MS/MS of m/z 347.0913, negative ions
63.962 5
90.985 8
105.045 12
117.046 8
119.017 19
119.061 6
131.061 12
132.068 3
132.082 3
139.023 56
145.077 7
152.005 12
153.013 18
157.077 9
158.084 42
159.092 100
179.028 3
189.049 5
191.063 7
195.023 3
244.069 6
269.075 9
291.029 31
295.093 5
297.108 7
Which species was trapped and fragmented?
[M-H]-
Composition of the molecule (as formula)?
C14H21FN2O3S2
Which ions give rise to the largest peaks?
291.029 C10H12FN2O3S2-; 139.023 C4H8FO2S-; 119.017 C4H7O2S-
RDB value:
5
Molecule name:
4-fluoro-N-{4-[(1-oxo-1lambda6-thiolan-1-ylidene)amino]phenyl}butane-1-sulfonamide
Give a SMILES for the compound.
c1cc(N=S2(=O)CCCC2)ccc1NS(=O)(=O)CCCCF
Which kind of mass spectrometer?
Bruker timsTOF Pro 2
CE:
40 eV
CCS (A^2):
196.6
